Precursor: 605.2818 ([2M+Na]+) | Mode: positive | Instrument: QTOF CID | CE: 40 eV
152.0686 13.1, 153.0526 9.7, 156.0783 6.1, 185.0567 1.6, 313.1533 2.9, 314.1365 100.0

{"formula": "C16H21NO4", "fragments": "314.1365 C16H21NNaO4+, 156.0783 C9H11NNa+, 152.0686 C6H11NNaO2+", "smiles": "O=C(NC(CC)(C(=O)O)c1ccccc1)C1CCCOC1"}
